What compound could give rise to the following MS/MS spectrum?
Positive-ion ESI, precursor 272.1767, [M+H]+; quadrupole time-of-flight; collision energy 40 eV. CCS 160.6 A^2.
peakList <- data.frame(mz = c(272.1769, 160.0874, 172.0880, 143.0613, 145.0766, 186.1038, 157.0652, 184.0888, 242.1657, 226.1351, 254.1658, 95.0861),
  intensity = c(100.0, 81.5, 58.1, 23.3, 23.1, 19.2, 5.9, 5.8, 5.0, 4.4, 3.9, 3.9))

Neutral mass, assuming [M+H]+: 272.1767 - 1.0073 = 271.1694 Da.
There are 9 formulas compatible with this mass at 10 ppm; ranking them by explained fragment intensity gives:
C16H21N3O +3.5 ppm, 100%
C9H18FN9 +9.2 ppm, 37%
C8H23ClFN7 +2.5 ppm, 7%
C13H22FN3O2 -0.7 ppm, 6%
C14H26NO2P -2.6 ppm, 6%
The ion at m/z 242.1657 discriminates the candidates: C16H21N3O gives C15H20N3+, while C9H18FN9 offers no subformula.
Most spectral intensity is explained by C16H21N3O; it sits at +3.5 ppm with RDBE 8.
Product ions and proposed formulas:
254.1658 C16H20N3+, loss of water (H2O)
242.1657 C15H20N3+, loss of formaldehyde (CH2O)
226.1351 C14H16N3+, loss of C2H6O
186.1038 C11H12N3+, loss of C5H10O
184.0888 C11H10N3+, loss of C5H12O
172.0880 C10H10N3+, loss of C6H12O
160.0874 C9H10N3+, loss of C7H12O
145.0766 C9H9N2+, loss of C7H13NO
143.0613 C9H7N2+, loss of C7H15NO
Give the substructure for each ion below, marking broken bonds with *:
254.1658 *CCC1CCCN(c2ncnc3ccc(C)cc23)C1
242.1657 *CC1CCCN(c2ncnc3ccc(C)cc23)C1
226.1351 *C1CCCN(c2ncnc3ccc(C)cc23)C1
160.0874 *N(*)c1ncnc2ccc(C)cc12
Record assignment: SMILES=Cc1ccc2ncnc(N3CCCC(CCO)C3)c2c1; formula=C16H21N3O
